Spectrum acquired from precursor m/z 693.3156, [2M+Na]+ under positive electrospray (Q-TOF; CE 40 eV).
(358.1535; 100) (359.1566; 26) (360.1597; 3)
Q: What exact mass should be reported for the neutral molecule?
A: 335.1634
Q: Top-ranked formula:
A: C20H21N3O2
